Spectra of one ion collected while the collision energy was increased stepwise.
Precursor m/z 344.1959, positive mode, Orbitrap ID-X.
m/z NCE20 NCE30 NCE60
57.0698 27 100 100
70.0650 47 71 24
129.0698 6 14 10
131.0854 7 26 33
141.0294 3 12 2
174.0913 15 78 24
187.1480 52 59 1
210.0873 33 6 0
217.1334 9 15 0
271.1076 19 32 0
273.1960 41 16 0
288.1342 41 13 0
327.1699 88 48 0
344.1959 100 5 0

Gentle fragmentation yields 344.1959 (C19H26N3O3+) as the main ion, while stronger fragmentation makes 57.0698 (C4H9+) the main ion.
ADDUCT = [M+H]+
FORMULA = C19H25N3O3
SMILES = CC(C)(C)c1ccc(C2CCCN2C(=O)CC2NC(=O)NC2=O)cc1
